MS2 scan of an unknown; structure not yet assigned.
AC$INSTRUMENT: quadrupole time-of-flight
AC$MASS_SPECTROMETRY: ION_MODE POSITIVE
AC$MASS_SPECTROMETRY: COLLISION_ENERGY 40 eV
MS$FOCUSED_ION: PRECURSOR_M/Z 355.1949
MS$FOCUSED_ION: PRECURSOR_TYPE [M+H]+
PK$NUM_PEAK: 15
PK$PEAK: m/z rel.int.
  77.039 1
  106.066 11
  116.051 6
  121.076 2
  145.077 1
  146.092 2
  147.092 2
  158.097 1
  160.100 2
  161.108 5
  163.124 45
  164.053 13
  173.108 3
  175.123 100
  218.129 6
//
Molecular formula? C17H24F2N4O2. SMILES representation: Cc1ccc(CNC(=O)N2CCC(OC(F)F)C2)c(N2CCCC2)n1.
